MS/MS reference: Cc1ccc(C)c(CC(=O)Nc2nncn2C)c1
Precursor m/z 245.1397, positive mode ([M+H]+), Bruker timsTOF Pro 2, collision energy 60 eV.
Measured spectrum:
65.0388	6
71.0597	4
77.0394	26 C6H5+
78.0476	8
79.0558	6
91.0551	100 C7H7+
99.0678	91 C3H7N4+
103.0553	17 C8H7+
104.0630	19 C8H8+
115.0546	13 C9H7+
117.0700	13 C9H9+
119.0865	43 C9H11+
CCS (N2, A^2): 154.5
